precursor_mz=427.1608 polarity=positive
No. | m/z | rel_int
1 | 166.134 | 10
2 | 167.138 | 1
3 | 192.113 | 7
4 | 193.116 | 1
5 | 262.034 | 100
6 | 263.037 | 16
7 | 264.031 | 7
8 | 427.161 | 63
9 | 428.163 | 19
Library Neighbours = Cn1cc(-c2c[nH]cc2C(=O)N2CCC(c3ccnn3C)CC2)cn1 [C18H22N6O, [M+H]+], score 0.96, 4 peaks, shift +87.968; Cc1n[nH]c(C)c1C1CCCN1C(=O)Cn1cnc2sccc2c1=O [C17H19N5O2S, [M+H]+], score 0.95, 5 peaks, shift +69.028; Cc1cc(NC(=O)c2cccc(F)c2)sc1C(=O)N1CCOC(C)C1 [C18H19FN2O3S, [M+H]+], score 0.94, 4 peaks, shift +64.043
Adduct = [M+H]+
Neutral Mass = 426.1526
Formula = C22H23FN4O2S
Fragments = 262.034 C13H9FNO2S+; 192.113 C10H14N3O+; 166.134 C9H16N3+
Groups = amide, benzene ring, piperidine, thiophene, pyrazole, aryl fluoride
Smiles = Cc1cc(NC(=O)c2cccc(F)c2)sc1C(=O)N1CCCC(c2ccnn2C)C1
Instrument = Bruker timsTOF Pro 2
Collision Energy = 20 eV
Ccs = 197.6
